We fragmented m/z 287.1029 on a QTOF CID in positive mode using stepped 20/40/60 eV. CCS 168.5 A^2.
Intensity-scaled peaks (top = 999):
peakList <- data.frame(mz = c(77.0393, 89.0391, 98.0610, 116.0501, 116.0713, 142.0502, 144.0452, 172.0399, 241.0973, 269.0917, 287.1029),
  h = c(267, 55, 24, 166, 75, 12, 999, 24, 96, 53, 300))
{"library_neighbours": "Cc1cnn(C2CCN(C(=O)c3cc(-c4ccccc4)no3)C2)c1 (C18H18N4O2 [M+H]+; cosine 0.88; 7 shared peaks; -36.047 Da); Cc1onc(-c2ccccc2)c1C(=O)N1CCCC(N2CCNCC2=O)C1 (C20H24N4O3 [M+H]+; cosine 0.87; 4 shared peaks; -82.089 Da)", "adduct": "[M+H]+", "formula": "C15H14N2O4", "neutral_losses": "H2O (water) to 269.0917, CH2O2 (formic acid (or H2O + CO)) to 241.0973", "smiles": "c1ccccc1-c1cc(C(=O)N2CCC(C(=O)O)C2)on1"}
